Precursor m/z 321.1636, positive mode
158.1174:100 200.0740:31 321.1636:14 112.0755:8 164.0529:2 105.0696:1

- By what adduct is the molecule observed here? [M+H]+
- Provide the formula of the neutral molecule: C17H24N2O2S
- Write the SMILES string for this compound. CCOC(=O)C1CCN(C(=S)NCCc2ccccc2)CC1
- Instrument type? Orbitrap ID-X
- CE: NCE 20%
